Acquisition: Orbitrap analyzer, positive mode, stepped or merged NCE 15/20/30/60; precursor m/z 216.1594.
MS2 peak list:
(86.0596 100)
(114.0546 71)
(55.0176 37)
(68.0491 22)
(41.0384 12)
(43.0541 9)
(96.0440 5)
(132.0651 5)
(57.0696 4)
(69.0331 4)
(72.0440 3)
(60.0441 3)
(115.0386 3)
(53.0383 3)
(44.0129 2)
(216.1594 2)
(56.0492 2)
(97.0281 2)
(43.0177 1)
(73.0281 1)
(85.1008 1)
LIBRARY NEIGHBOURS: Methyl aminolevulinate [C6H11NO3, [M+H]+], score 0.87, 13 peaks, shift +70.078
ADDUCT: [M+H]+
NEUTRAL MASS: 215.1521
CANDIDATE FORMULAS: C11H21NO3 (-0.1 ppm)
FORMULA: C11H21NO3
FRAGMENTS: 114.0546 C5H8NO2+; 86.0596 C4H8NO+; 55.0176 C3H3O+
RDBE: 2
SMILES: CCCCCCOC(=O)CCC(=O)CN
NAME: Hexaminolevulinate
